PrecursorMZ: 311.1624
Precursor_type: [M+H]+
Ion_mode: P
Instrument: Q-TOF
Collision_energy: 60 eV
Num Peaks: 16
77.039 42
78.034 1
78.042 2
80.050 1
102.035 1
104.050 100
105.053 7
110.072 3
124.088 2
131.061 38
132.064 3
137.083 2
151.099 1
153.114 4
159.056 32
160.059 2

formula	C16H18N6O
smiles	CCc1nnc2n1CCN(C(=O)c1cc(C)cc3c[nH]nc13)C2
name	7-{3-ethyl-5H,6H,7H,8H-[1,2,4]triazolo[4,3-a]pyrazine-7-carbonyl}-5-methyl-2H-indazole
